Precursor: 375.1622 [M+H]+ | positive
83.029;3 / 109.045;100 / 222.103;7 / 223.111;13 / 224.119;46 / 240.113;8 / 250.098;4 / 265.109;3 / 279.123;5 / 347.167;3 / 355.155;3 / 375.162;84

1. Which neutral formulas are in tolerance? C22H19FN4O (+1.7 ppm), C15H27N4O3PS (+2.1 ppm), C11H27FN6O3S2 (-5.6 ppm), C15H28F2O6S (-6.8 ppm); 96 CHNOPSFCl formulas within 10 ppm
2. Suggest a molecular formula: C22H19FN4O
3. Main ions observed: 279.123 C16H15N4O+, 250.098 C15H12N3O+, 224.119 C14H14N3+, 222.103 C14H12N3+, 109.045 C7H6F+
4. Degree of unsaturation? 15
5. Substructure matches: amide; benzene ring; pyridine; pyrazole; aryl fluoride
6. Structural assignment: Cc1nn(C)c2nc(-c3ccccc3)cc(C(=O)NCc3ccccc3F)c12
7. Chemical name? N-[(2-fluorophenyl)methyl]-1,3-dimethyl-6-phenyl-1H-pyrazolo[3,4-b]pyridine-4-carboxamide
8. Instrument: Bruker timsTOF Pro 2
9. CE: 40 eV
10. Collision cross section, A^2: 194.4
